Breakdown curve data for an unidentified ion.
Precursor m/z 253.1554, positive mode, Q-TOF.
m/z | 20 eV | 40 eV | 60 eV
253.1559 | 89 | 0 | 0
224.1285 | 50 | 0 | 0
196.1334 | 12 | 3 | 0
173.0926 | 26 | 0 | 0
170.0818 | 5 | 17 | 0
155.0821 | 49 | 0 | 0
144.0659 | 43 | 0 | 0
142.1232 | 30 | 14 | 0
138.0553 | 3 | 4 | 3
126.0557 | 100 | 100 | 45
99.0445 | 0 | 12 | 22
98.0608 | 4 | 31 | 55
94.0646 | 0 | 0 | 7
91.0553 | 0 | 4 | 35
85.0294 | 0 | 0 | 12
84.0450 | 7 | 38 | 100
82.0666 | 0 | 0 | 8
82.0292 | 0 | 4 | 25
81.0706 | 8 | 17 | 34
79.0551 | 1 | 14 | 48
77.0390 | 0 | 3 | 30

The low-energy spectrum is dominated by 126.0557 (C6H8NO2+), the high-energy spectrum by 84.0450 (C4H6NO+).
{"adduct": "[M+H]+", "fragments": "224.1285 C12H18NO3+, 196.1334 C11H18NO2+, 173.0926 C7H13N2O3+, 170.0818 C8H12NO3+, 155.0821 C7H11N2O2+, 144.0659 C6H10NO3+, 142.1232 C8H16NO+, 126.0557 C6H8NO2+", "formula": "C13H20N2O3", "smiles": "C1CCC1C1COCCN1C(=O)C1CNC(=O)C1", "name": "4-(3-cyclobutylmorpholine-4-carbonyl)pyrrolidin-2-one"}
